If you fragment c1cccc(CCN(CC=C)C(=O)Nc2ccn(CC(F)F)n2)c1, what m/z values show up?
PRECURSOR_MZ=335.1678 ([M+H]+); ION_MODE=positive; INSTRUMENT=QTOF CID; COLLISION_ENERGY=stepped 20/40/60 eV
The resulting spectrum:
(77.039,9)
(79.055,9)
(91.055,2)
(96.057,4)
(103.055,12)
(105.071,100)
(120.082,6)
(145.102,5)
(147.061,4)
(154.042,8) [C6H5FN3O+]
(162.129,39)
(174.048,27) [C6H6F2N3O+]
(188.101,18)
(214.079,3) [C9H10F2N3O+]
(231.106,2) [C9H13F2N4O+]
(335.168,93) [C17H21F2N4O+]
